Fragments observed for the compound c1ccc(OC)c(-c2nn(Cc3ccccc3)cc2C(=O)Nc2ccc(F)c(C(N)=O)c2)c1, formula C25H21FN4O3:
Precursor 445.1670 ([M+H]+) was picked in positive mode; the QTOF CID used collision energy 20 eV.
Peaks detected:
m/z:
91.0554 201.0670 265.1344 291.1139 428.1428 445.1689
Relative intensity:
7 17 25 84 7 100
assignment:
- - - - [C25H19FN3O3+] [C25H22FN4O3+]
Collision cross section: 193.8
